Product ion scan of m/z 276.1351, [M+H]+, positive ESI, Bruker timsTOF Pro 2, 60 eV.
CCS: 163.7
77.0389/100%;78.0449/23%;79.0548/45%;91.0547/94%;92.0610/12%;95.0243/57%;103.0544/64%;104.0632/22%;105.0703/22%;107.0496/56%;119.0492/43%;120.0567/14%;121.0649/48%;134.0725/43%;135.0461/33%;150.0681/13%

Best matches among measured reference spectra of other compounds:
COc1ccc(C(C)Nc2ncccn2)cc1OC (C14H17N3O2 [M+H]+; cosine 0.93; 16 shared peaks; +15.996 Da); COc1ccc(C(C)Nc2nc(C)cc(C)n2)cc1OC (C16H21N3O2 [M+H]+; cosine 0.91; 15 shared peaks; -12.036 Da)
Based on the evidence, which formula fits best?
C14H17N3O3
Write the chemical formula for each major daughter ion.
121.0649 C8H9O+; 119.0492 C8H7O+; 107.0496 C7H7O+; 103.0544 C8H7+; 95.0243 C4H3N2O+; 91.0547 C7H7+; 79.0548 C6H7+; 77.0389 C6H5+
Which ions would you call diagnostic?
121.0649 = methoxybenzyl; 107.0496 = hydroxybenzyl; 91.0547 = benzyl/tropylium; 77.0389 = phenyl
2D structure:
COc1ccc(CCNC(=O)c2cc[nH]n2)cc1OC
Proposed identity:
N-[2-(3,4-dimethoxyphenyl)ethyl]-1H-pyrazole-3-carboxamide
